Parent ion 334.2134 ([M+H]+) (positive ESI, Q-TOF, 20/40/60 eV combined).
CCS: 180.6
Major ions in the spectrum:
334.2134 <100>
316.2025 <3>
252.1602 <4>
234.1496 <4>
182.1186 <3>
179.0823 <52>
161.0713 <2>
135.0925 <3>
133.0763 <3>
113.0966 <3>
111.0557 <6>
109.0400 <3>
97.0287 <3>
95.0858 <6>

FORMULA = C18H27N3O3
SMILES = Cn1ccnc1C1OCCC1C(=O)N1CCOC2(CCCCC2)C1
